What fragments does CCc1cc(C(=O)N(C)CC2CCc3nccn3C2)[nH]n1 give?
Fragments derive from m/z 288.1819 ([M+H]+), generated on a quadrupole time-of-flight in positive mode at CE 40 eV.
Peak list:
Mz=288.183; relInt=6; id=C15H22N5O+
Mz=270.173; relInt=2; id=C15H20N5+
Mz=166.134; relInt=74; id=C9H16N3+
Mz=135.092; relInt=50; id=C8H11N2+
Mz=133.077; relInt=7; id=C8H9N2+
Mz=123.056; relInt=100; id=C6H7N2O+
Mz=121.075; relInt=4; id=C7H9N2+
Mz=120.068; relInt=7; id=C7H8N2+
Mz=119.061; relInt=5; id=C7H7N2+
Mz=95.061; relInt=9; id=C5H7N2+
Mz=84.081; relInt=2; id=C5H10N+
Mz=83.061; relInt=4; id=C4H7N2+
Mz=81.045; relInt=4; id=C4H5N2+
CCS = 169.6
